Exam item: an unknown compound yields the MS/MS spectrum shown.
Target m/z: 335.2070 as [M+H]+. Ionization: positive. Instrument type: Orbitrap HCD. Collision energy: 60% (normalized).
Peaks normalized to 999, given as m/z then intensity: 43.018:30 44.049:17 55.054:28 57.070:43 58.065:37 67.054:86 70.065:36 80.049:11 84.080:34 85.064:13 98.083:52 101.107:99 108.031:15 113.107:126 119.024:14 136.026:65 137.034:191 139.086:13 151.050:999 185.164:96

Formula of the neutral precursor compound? C17H26N4O3
What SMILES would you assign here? COc1cc(NC(=O)N2CCN(C3CCOCC3)CC2C)ccn1
